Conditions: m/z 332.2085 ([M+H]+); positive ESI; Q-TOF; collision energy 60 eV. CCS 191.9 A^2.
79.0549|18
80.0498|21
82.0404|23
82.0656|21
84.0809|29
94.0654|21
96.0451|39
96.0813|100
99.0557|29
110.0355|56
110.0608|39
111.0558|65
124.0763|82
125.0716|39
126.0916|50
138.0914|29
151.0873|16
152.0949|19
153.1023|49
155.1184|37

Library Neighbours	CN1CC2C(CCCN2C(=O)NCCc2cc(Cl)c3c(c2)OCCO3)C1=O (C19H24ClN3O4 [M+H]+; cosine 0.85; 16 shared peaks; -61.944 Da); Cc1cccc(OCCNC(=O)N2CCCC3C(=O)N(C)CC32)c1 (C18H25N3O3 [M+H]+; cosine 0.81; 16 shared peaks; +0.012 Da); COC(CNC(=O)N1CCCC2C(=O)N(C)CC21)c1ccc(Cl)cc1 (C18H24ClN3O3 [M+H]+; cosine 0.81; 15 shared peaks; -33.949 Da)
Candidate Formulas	C17H25N5O2 (+1.2 ppm), C16H29NO6 (+5.2 ppm), C14H29N5O2S (-9.0 ppm), C12H23F2N9 (-9.7 ppm); 17 CHNOPSFCl formulas within 10 ppm
Formula	C17H25N5O2
Fragments	153.1023 C8H13N2O+; 126.0916 C7H12NO+; 125.0716 C6H9N2O+; 124.0763 C7H10NO+; 111.0558 C5H7N2O+; 110.0355 C4H4N3O+; 96.0813 C6H10N+; 96.0451 C5H6NO+
Diagnostic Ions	84.0809 = tetrahydropyridinium (piperidine type)
Groups	lactam, urea, piperidine, pyrazole
Smiles	CC(C1CC1)n1cc(NC(=O)N2CCCC3C(=O)N(C)CC32)cn1
